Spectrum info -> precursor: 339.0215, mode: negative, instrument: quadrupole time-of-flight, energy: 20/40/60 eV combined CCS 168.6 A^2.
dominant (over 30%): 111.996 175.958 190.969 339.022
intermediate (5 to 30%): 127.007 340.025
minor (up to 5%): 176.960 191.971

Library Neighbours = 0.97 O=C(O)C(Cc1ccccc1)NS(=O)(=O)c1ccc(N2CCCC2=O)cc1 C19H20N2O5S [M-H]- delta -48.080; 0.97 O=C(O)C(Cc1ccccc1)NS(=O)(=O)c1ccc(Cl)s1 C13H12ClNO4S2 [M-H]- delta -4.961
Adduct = [M-H]-
Neutral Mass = 340.0285
Formula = C14H13ClN2O4S
Smiles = c1ccccc1CC(NS(=O)(=O)c1cncc(Cl)c1)C(=O)O
